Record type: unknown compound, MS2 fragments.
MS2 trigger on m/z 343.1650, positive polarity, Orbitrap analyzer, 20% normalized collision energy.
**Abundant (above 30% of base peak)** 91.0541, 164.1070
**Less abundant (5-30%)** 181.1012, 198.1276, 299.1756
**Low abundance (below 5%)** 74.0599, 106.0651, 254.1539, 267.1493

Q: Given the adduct [M+H]+, what is the neutral mass? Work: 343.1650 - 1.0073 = 342.1577 Da.
Mass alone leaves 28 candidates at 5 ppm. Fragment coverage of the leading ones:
C19H22N2O4 -0.7 ppm, 100%
C13H23N6O3P +2.3 ppm, 90%
C12H19FN8O3 +3.8 ppm, 90%
Top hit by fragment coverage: C19H22N2O4 [-0.7 ppm, RDBE 10]
Product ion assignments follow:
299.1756 C18H23N2O2+, loss of carbon dioxide (CO2)
164.1070 C10H14NO+, loss of C9H9NO3
91.0541 C7H7+, loss of C12H16N2O4; benzyl/tropylium
74.0599 C3H8NO+, loss of C16H15NO3
Fragment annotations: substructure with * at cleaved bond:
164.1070 *CC(*)C(=O)NCc1ccccc1
74.0599 *NC(*)COC
We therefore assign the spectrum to COCC(NC(=O)OCc1ccccc1)C(=O)NCc1ccccc1, a compound of formula C19H22N2O4.
